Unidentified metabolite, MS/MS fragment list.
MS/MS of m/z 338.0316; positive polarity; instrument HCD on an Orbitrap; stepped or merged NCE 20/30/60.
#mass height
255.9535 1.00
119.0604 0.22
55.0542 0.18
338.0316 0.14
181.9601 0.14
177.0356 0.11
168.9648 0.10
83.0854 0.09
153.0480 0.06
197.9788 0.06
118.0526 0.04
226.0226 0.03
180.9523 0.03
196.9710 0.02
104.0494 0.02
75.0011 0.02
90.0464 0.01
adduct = [M+H]+
formula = C14H16BrN3S
smiles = S=c1[nH]nc(-c2ccccc2Br)n1C1CCCCC1
